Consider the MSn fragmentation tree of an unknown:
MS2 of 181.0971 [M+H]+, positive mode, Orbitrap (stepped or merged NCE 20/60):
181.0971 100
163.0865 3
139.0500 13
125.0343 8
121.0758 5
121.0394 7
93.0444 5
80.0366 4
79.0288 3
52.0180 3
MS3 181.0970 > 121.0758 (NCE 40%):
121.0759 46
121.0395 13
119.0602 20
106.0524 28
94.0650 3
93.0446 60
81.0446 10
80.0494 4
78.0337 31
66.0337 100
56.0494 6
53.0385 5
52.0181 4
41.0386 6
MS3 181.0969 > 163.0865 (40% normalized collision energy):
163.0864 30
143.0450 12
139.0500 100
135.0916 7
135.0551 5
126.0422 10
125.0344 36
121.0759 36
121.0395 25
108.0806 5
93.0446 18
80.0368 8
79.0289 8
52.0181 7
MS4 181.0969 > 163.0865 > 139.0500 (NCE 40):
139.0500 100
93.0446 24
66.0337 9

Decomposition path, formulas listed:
C9H13N2O2+ -(C2H4O2)-> C7H9N2+
C9H13N2O2+ -(H2O)-> C9H11N2O+
What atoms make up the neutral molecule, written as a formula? C9H12N2O2
Resolved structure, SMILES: CC1CCc2nc(C(=O)O)cn2C1
